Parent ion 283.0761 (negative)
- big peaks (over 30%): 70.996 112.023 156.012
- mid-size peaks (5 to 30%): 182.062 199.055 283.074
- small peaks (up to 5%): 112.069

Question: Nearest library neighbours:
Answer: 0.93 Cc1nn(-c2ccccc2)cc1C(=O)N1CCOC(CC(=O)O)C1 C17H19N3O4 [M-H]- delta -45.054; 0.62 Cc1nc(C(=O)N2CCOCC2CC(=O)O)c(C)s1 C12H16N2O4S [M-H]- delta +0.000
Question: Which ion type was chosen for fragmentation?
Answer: [M-H]-
Question: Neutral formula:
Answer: C12H16N2O4S
Question: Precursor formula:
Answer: C12H15N2O4S-
Question: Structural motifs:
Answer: carboxylic acid, amide, morpholine, thiazole
Question: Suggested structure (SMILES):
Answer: Cc1nc(C)c(C(=O)N2CCOC(CC(=O)O)C2)s1
Question: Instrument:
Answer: Bruker timsTOF Pro 2
Question: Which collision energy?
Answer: stepped 20/40/60 eV
Question: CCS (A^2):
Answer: 174.3
